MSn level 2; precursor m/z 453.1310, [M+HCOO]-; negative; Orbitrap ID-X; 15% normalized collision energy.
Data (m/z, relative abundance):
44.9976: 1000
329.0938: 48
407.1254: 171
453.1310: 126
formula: C21H25ClO6
class: Carbohydrates and carbohydrate conjugates
name: Dapagliflozin
smiles: c1(Cl)ccc(C2OC(CO)C(O)C(O)C2O)cc1Cc1ccc(OCC)cc1
